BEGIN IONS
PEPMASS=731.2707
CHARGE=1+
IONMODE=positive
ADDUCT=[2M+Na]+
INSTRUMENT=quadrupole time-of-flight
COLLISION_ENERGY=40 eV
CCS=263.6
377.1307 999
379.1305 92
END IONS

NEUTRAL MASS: 354.1402
FORMULA: C20H22N2O2S
